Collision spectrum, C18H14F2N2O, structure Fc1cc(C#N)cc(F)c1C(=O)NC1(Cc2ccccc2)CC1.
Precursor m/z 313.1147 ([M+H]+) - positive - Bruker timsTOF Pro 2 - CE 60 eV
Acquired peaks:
mz,intensity
166.015,100
138.015,49
88.019,45
91.055,31
111.005,11
116.062,8
115.055,7
118.009,6
129.070,3
156.027,2
128.063,2
CCS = 169.6
